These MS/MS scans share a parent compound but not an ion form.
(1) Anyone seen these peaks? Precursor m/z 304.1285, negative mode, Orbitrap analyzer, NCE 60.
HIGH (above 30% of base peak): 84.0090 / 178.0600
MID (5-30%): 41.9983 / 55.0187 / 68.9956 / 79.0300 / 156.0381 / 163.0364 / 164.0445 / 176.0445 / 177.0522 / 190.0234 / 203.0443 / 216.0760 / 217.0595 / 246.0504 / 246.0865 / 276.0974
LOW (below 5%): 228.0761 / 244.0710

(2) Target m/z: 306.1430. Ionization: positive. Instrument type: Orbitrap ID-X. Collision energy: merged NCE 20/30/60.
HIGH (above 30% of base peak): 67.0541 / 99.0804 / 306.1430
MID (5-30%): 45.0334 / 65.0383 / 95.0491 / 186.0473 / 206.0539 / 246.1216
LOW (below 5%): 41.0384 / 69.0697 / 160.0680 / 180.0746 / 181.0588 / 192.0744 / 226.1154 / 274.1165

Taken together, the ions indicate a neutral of 305.1358 from 304.1285 as [M-H]-, 305.1357 from 306.1430 as [M+H]+.
Question: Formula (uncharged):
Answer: C13H18F3N3O2
Question: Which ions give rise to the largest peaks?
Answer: from the [M-H]- precursor, 246.0865 C10H11F3N3O-; 246.0504 C9H7F3N3O2-; 178.0600 C6H7F3N3-; 176.0445 C6H5F3N3-; 41.9983 CNO-
Question: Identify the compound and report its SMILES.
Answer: COCC1(C(=O)Nc2c(C)c(C(F)(F)F)nn2C)CCC1
